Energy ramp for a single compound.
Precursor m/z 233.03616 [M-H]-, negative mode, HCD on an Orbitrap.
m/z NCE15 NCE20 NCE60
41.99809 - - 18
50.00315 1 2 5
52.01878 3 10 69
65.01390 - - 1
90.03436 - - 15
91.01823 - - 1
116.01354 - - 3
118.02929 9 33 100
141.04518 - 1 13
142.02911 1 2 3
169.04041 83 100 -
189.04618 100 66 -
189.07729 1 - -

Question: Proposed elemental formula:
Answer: C11H7FN2O3
Question: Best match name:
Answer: 1-(2-FLUOROPHENYL)-6-OXO-1,6-DIHYDROPYRIDAZINE-3-CARBOXYLIC ACID
Question: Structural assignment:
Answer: O=C(O)c1ccc(=O)n(-c2ccccc2F)n1
